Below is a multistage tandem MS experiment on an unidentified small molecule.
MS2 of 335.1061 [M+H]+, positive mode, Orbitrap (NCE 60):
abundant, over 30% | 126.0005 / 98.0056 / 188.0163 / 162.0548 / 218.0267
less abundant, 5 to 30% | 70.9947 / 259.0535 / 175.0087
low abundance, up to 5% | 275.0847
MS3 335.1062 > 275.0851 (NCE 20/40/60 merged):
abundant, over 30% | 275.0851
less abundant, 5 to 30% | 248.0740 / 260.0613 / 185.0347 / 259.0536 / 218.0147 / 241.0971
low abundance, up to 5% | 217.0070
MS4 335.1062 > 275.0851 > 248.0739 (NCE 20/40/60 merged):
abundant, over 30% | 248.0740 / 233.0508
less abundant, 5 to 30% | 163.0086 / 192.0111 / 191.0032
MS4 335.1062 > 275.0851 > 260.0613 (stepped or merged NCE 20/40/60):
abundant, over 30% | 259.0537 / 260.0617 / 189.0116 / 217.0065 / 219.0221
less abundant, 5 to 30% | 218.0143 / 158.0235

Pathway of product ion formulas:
C16H19N2O4S+ -(C2H4O2)-> C14H15N2O2S+ -(CHN)-> C13H14NO2S+
C16H19N2O4S+ -(C2H4O2)-> C14H15N2O2S+ -(CH3)-> C13H12N2O2S+
- Give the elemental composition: C16H18N2O4S
- Give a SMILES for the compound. COCc1ncsc1C(=O)N1CC(C)Oc2ccc(OC)cc21
- Structure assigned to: 6-methoxy-4-[4-(methoxymethyl)-1,3-thiazole-5-carbonyl]-2-methyl-3,4-dihydro-2H-1,4-benzoxazine
